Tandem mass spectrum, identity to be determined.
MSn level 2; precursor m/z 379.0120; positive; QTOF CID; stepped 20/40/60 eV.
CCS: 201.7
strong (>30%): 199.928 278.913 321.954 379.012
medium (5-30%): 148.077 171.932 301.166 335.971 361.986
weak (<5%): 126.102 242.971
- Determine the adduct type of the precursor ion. [M+H]+
- Ion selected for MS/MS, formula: C13H17BrFN2O3S+
- Major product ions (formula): 361.986 C13H14BrFNO3S+, 335.971 C11H12BrFNO3S+, 321.954 C10H10BrFNO3S+, 278.913 C8H5BrFO3S+, 199.928 C7H2BrFO+, 171.932 C6H2BrF+
- Annotate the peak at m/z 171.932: C6H2BrF+
- Best-fit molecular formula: C13H16BrFN2O3S
- Equivalents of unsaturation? 6
- Connectivity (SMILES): CC1CN(C(=O)c2cc(Br)cc(S(C)(=O)=O)c2F)CCN1
